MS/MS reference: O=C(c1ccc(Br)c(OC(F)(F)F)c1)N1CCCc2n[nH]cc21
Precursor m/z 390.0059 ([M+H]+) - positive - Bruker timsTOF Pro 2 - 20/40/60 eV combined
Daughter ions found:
|| ProductMz || Relative ||
|| 94.0223 || 48 ||
|| 172.9403 || 328 ||
|| 200.9467 || 84 ||
|| 238.9325 || 71 ||
|| 266.9278 || 1000 ||
|| 390.0072 || 947 ||
